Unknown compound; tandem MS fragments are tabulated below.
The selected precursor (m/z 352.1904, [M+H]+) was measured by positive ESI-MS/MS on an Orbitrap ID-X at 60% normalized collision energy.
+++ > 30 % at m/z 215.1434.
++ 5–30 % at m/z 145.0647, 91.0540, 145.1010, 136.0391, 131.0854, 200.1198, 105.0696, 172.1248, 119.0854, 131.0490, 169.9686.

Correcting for [M+H]+, the parent compound comes out at 352.1904 - 1.0073 = 351.1831 Da.
Entry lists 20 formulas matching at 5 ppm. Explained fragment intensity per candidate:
C22H25NO3 -0.9 ppm, 97%
C16H26N5O2P +2.0 ppm, 97%
C15H22FN7O2 +3.5 ppm, 97%
Tie-break: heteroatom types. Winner C22H25NO3 (-0.9 ppm, RDBE 11); runner-up C16H26N5O2P needs more element kinds.
Fragment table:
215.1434 C15H19O+, loss of C7H7NO2
145.1010 C11H13+, loss of C11H13NO3
145.0647 C10H9O+, loss of C12H17NO2
136.0391 C7H6NO2+, loss of C15H20O
131.0854 C10H11+, loss of C12H15NO3
Annotated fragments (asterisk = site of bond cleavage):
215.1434 *C(=O)c1ccc2c(c1)C(C)(C)CCC2(C)C
136.0391 *Nc1ccc(C(=O)O)cc1
To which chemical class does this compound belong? Benzenoids > Benzene and substituted derivatives > Anilides
Assigned: 4-{[(5,5,8,8-Tetramethyl-5,6,7,8-tetrahydronaphthalen-2-yl)carbonyl]amino}benzoic acid / C22H25NO3 / c12ccc(C(=O)Nc3ccc(C(=O)O)cc3)cc1C(C)(C)CCC2(C)C
